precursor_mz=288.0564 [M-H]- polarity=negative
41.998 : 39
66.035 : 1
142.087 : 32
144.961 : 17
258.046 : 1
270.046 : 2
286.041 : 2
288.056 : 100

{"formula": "C13H17Cl2NO2", "fragments": "144.961 C6H3Cl2-, 142.087 C7H12NO2-, 41.998 CNO-", "smiles": "CC(C)CC(CO)NC(=O)c1cc(Cl)cc(Cl)c1", "instrument": "Orbitrap ID-X, MSn scans merged into one pseudo-MS2", "collision_energy": "merged NCE 20/30/40/60"}
